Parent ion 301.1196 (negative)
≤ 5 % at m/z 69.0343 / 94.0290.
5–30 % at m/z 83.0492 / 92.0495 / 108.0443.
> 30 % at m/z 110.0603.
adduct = [M-H]-
candidate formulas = C16H18N2O4 (+0.7 ppm), C8H22N4O6S (+2.9 ppm), C15H21F2O2P (+7.1 ppm); 41 CHNOPSFCl formulas within 10 ppm
formula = C16H18N2O4
smiles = Cc1nc(CN2CCOc3ccccc3C2C(=O)O)oc1C
instrument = Bruker timsTOF Pro 2
collision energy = 40 eV
ccs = 195.7
